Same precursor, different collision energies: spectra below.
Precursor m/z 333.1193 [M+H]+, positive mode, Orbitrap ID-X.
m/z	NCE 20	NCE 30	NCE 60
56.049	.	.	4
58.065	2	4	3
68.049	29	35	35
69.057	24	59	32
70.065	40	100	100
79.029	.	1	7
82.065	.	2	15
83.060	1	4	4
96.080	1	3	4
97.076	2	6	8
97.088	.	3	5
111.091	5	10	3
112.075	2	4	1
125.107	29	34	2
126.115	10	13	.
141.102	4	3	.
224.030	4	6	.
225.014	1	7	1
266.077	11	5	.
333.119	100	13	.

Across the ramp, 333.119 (C13H19F2N4O2S+) is the base peak at the low end and 70.065 (C4H8N+) at the high end.
1. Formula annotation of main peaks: 126.115 C7H14N2+, 125.107 C7H13N2+, 111.091 C6H11N2+, 82.065 C5H8N+, 70.065 C4H8N+, 69.057 C4H7N+, 68.049 C4H6N+
2. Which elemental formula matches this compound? C13H18F2N4O2S
3. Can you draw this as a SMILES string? O=S(=O)(c1ccn(C2CC2(F)F)n1)N(C1CC1)C1CCNC1
